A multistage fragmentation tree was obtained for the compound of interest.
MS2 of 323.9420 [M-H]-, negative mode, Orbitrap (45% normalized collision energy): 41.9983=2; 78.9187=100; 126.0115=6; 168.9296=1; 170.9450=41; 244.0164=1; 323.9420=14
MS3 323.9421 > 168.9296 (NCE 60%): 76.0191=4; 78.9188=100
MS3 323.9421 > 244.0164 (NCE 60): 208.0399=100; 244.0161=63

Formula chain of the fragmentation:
C13H8BrClNO2- -(C7H6ClNO)-> C6H2BrO-
C13H8BrClNO2- -(BrH)-> C13H7ClNO2-
1. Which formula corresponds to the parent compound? C13H9BrClNO2
2. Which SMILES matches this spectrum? O=C(Nc1ccc(Cl)cc1)c1cc(Br)ccc1O
3. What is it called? 5-Bromo-4'-chlorosalicylanilide
